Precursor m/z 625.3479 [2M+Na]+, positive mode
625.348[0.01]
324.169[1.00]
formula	C17H23N3O2
fragments	324.169 C17H23N3NaO2+
instrument	Bruker timsTOF Pro 2
collision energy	stepped 20/40/60 eV
ccs	236.8
